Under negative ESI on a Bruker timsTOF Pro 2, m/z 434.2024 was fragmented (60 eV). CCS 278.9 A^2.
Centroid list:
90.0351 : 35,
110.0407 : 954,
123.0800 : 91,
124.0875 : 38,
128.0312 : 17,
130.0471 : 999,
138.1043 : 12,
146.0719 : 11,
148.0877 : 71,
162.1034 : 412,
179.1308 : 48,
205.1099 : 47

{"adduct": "[M+HCOO]-", "neutral_mass": "389.2039", "fragments": "162.1034 C9H12N3-; 148.0877 C8H10N3-; 130.0471 C6H6F2N-", "formula": "C17H26F3N5O2", "smiles": "C(=O)(NC1CCc2nnc(C(C)C)n2C1)N1CCC(OC)(C(F)(F)F)CC1"}
